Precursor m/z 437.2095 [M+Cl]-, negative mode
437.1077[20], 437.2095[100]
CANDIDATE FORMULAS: C24H34O5 (-1.3 ppm), C19H34F4O4 (+1.9 ppm), C12H32ClFN10O2 (+4.7 ppm); 29 CHNOPSFCl formulas within 5 ppm
FORMULA: C24H34O5
INSTRUMENT: Orbitrap ID-X
COLLISION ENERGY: NCE 15/20/60 merged
